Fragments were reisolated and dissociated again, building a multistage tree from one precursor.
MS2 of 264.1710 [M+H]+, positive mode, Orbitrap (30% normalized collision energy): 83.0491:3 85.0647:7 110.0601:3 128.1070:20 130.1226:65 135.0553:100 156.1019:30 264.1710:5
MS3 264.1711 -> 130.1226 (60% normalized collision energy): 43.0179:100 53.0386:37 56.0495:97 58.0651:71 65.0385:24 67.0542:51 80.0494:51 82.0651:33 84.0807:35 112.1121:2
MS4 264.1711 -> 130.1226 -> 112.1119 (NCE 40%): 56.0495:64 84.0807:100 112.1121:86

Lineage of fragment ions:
C14H22N3O2+ -(C7H6N2O)-> C7H16NO+ -(H2O)-> C7H14N+
1. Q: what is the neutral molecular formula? C14H21N3O2
2. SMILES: CCN(CC1CCCO1)C(=O)Nc1ccncc1C
